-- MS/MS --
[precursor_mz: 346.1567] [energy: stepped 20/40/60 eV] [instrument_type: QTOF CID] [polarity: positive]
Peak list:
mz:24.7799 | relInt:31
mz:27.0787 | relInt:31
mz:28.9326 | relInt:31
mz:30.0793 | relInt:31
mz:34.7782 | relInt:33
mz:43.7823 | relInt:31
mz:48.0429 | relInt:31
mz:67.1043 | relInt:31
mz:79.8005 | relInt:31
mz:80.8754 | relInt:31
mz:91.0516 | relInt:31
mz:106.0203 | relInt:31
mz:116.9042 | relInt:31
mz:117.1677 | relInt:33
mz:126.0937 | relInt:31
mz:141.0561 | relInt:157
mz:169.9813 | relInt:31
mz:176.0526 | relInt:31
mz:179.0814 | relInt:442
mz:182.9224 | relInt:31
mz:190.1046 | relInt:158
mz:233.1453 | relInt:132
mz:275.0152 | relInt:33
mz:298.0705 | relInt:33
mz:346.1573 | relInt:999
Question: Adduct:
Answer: [M+H]+
Question: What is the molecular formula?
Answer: C18H20FN3O3
Question: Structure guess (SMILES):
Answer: O=C(NCCc1ccccc1F)C1CCN(C(=O)c2ccon2)CC1
